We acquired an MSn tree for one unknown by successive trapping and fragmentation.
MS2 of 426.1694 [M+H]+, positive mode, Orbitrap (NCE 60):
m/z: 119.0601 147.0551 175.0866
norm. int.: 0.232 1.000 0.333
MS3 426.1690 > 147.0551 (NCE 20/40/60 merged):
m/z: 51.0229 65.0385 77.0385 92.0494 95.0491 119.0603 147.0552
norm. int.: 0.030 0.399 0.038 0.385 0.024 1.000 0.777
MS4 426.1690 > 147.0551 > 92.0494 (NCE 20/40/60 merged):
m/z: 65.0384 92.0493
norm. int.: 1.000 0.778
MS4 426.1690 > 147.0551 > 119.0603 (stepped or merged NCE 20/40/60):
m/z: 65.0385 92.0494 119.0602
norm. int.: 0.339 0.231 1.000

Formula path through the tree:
C22H25ClN5O2+ -(C14H18ClN3O)-> C8H7N2O+ -(C2HNO)-> C6H6N+
C22H25ClN5O2+ -(C14H18ClN3O)-> C8H7N2O+ -(CO)-> C7H7N2+
FORMULA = C22H24ClN5O2
SMILES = O=c1[nH]c2ccccc2n1CCCN1CCC(n2c(=O)[nH]c3cc(Cl)ccc32)CC1
NAME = domperidone
